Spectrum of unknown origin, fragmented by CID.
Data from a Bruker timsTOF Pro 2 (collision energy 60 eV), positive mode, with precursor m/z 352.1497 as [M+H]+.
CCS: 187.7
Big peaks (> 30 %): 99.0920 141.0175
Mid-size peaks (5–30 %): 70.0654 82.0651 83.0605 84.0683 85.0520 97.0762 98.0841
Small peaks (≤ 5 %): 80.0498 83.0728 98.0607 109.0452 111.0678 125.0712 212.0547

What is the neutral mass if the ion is [M+H]+? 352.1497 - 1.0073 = 351.1424 Da.
Formula: C17H22FN3O2S, +2.1 ppm, RDBE 8 (one of 65 candidates at 10 ppm).
Interpretation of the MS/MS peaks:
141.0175 C7H6FS+, loss of C10H17N3O2
99.0920 C5H11N2+, loss of C12H12FNO2S
98.0841 C5H10N2+, loss of C12H13FNO2S
97.0762 C5H9N2+, loss of C12H14FNO2S
85.0520 C4H7NO+, loss of C13H16FN2OS
84.0683 C4H8N2+, loss of C13H15FNO2S
83.0605 C4H7N2+, loss of C13H16FNO2S
82.0651 C5H8N+, loss of C12H15FN2O2S
70.0654 C4H8N+, loss of C13H15FN2O2S
Fragment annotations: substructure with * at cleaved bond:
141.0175 *CSc1ccc(F)cc1
99.0920 *CN1CCN(*)CC1
98.0841 *CN1CCN(*)CC1
97.0762 *CN1CCN(*)CC1
Top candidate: 2-(4-{2-[(4-fluorophenyl)sulfanyl]acetyl}piperazin-1-yl)-N-(prop-2-en-1-yl)acetamide, C17H22FN3O2S, SMILES N1(C(=O)CSc2ccc(F)cc2)CCN(CC(=O)NCC=C)CC1
